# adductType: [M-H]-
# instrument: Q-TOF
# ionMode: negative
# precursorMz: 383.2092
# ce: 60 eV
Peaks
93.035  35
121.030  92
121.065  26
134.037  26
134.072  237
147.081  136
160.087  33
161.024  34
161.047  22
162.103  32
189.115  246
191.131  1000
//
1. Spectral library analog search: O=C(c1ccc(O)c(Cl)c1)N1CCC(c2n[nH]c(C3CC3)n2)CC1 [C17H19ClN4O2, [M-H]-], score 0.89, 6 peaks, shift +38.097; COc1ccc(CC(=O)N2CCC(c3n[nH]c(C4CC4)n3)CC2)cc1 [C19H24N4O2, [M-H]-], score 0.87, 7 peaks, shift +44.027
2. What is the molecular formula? C21H28N4O3
3. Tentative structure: COc1ccc(OC)c(CCC(=O)N2CCC(c3n[nH]c(C4CC4)n3)CC2)c1
4. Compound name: 1-[4-(5-cyclopropyl-1H-1,2,4-triazol-3-yl)piperidin-1-yl]-3-(2,5-dimethoxyphenyl)propan-1-one
